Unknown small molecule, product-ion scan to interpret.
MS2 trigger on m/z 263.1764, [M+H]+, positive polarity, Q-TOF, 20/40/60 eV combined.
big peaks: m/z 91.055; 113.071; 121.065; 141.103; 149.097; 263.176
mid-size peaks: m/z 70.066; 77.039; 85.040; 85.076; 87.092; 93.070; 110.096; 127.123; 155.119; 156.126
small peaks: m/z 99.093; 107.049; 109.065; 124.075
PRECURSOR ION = C15H23N2O2+
FRAGMENTS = 149.097 C10H13O+; 141.103 C7H13N2O+; 121.065 C8H9O+; 113.071 C5H9N2O+; 91.055 C7H7+
FORMULA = C15H22N2O2
SMILES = CCC(Oc1cccc(C)c1)C(=O)N1CCC(N)C1
